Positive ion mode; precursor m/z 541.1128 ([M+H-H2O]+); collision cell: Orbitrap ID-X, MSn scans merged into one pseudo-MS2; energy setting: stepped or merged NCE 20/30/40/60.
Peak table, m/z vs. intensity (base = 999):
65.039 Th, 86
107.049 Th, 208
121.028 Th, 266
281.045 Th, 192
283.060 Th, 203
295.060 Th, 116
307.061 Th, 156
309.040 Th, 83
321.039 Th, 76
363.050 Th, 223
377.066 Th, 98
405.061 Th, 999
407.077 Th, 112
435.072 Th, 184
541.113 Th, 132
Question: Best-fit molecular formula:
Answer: C30H22O11
Question: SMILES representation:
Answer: O=C1c2c(O)cc(O)cc2OC12c1c(cc(O)c3c1OC(c1ccc(O)cc1)C(O)C3)OC2(O)c1ccc(O)cc1
